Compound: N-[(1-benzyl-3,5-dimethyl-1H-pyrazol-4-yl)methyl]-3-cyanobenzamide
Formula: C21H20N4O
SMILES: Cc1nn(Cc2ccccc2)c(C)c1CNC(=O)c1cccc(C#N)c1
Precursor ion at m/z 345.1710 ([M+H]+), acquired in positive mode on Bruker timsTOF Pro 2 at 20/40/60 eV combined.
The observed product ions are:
65.039 3
91.054 100 C7H7+
109.076 5 C6H9N2+
187.123 9 C12H15N2+
199.124 4 C13H15N2+
345.172 37 C21H21N4O+
